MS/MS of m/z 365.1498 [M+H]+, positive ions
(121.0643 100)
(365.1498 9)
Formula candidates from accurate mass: C21H20N2O4 (+0.6 ppm), C21H26ClFS (-0.7 ppm), C14H20N8O2S (-1.3 ppm), C11H27ClFN4O4P (-4.7 ppm); 47 CHNOPSFCl formulas within 5 ppm. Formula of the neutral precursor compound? C21H20N2O4. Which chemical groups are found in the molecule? methoxy, benzene ring, furan, pyrimidine. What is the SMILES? COc1ccc(Cn2c(=O)n(C(C)C)c(=O)c3oc4ccccc4c32)cc1. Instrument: Orbitrap ID-X. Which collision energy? 20% (normalized).
